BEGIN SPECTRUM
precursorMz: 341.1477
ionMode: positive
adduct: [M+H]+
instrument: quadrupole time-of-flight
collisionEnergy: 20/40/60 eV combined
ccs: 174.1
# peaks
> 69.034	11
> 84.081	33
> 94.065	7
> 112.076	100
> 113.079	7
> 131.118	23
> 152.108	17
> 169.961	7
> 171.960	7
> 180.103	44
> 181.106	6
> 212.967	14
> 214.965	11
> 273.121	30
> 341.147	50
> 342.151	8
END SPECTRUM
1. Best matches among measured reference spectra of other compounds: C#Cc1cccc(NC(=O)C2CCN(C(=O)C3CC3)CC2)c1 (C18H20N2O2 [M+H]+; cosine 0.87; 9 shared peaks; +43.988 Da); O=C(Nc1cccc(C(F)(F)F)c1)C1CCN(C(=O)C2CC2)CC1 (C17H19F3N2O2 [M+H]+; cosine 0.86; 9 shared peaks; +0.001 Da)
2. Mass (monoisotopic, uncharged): 340.1399
3. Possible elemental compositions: C17H19F3N2O2 (+1.6 ppm), C15H24F3O3P (-3.2 ppm), C10H22FN6O4P (-5.9 ppm), C11H22ClFN6O3 (-6.4 ppm), C19H26ClFS (-6.9 ppm); 61 CHNOPSFCl formulas within 10 ppm
4. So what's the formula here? C17H19F3N2O2
5. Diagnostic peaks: 84.081 = tetrahydropyridinium (piperidine type)
6. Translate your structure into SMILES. O=C(Nc1ccccc1C(F)(F)F)C1CCN(C(=O)C2CC2)CC1
